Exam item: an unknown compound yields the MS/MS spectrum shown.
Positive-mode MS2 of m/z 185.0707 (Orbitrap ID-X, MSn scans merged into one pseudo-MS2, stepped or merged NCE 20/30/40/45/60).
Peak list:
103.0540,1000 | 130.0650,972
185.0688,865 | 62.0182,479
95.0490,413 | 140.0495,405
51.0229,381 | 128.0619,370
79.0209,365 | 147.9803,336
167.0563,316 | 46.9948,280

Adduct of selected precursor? [M+H-H2O]+. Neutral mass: 202.0742. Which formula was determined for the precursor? C11H9N2O+. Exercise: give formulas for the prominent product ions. 140.0495 C10H6N+. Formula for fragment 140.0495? C10H6N+. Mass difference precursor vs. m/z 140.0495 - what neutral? CH3NO. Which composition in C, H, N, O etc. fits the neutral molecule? C11H10N2O2. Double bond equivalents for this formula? 8. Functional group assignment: carboxylic acid; benzene ring; pyrazole. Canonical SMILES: Cc1c(-c2ccccc2)n[nH]c1C(=O)O.
